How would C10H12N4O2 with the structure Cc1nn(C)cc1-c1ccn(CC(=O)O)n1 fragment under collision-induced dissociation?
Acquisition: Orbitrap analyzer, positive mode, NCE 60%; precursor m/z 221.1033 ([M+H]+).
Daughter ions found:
strong (>30%): 42.034 56.049 92.049 93.045 [C5H5N2+] 119.060 134.071 175.098 [C9H11N4+]
medium (5-30%): 65.038 68.049 80.049 [C5H6N+] 95.060 [C5H7N2+] 105.045 107.060 118.052 120.055 131.060 146.071 [C8H8N3+] 148.087 161.082 [C8H9N4+] 163.050
